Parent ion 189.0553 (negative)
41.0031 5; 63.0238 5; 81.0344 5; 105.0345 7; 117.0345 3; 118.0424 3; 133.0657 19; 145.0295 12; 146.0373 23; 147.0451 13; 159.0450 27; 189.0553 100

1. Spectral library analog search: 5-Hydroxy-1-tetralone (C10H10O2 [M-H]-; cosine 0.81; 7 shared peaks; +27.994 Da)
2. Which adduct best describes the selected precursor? [M-H]-
3. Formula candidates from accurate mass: C9H12F2S (-1.1 ppm), C11H10O3 (-2.2 ppm), C6H11ClN4O (+2.3 ppm), C5H11N4O2P (+3.2 ppm), C6H10F4O2 (+4.7 ppm)
4. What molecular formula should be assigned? C11H10O3
5. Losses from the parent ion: CH2O (formaldehyde) to 159.0450
6. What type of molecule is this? Phenylpropanoids and polyketides / Isocoumarins and derivatives
7. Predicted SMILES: o1c(C)cc2c(C)cc(O)cc2c1=O
8. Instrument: Orbitrap ID-X, MSn scans merged into one pseudo-MS2
9. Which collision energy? NCE 20/40/60 merged
